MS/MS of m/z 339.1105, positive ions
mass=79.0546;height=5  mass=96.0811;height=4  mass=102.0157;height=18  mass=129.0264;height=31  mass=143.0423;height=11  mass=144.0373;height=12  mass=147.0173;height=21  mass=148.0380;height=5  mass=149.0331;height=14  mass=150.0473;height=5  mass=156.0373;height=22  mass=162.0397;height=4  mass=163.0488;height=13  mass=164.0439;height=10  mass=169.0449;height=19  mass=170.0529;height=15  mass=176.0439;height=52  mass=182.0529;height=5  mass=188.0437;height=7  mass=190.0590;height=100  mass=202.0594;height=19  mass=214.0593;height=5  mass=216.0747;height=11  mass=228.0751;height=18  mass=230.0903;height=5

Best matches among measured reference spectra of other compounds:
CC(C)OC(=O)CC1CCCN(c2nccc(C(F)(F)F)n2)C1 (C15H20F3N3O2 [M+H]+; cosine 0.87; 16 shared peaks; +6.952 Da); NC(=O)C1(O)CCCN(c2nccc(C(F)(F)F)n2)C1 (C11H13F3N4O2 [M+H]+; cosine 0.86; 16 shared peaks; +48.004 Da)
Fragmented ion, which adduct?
[M+H]+
Best-fit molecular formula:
C12H17F3N4O2S
Unsaturation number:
5
What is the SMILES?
FC(F)(F)c1ccnc(N2CCCC(CNS(C)(=O)=O)C2)n1
Compound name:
N-({1-[4-(trifluoromethyl)pyrimidin-2-yl]piperidin-3-yl}methyl)methanesulfonamide
MS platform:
Bruker timsTOF Pro 2
CE:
60 eV
CCS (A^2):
168.2
